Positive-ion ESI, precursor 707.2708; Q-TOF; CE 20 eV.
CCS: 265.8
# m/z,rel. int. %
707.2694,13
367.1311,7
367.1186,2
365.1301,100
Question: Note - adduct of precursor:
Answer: [2M+Na]+
Question: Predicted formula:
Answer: C19H22N2O2S
